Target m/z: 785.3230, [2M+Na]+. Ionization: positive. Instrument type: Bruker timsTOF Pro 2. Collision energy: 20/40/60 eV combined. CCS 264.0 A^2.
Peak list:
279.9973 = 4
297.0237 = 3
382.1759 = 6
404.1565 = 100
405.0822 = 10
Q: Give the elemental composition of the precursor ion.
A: C38H44F6N6NaO4+
Q: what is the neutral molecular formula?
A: C19H22F3N3O2
Q: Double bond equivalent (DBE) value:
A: 9
Q: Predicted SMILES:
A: COc1cccc(C2(CNC(=O)c3cnn(CC(F)(F)F)c3)CCCC2)c1
Q: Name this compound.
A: N-{[1-(3-methoxyphenyl)cyclopentyl]methyl}-1-(2,2,2-trifluoroethyl)-1H-pyrazole-4-carboxamide
